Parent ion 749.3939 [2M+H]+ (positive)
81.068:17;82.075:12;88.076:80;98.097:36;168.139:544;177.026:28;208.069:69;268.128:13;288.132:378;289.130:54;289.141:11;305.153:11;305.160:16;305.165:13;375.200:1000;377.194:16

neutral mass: 374.1930
formula: C17H25F3N4O2
fragments: 375.200 C17H26F3N4O2+, 288.132 C13H17F3N3O+, 208.069 C7H9F3N3O+, 168.139 C10H18NO+, 98.097 C6H12N+, 88.076 C4H10NO+
rdbe: 6
groups: amide; pyrazole; trifluoromethyl
name: N-(4-butanamidocyclohexyl)-N,1-dimethyl-5-(trifluoromethyl)-1H-pyrazole-4-carboxamide
smiles: CCCC(=O)NC1CCC(N(C)C(=O)c2cnn(C)c2C(F)(F)F)CC1
instrument: Bruker timsTOF Pro 2
collision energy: stepped 20/40/60 eV
ccs: 271.1
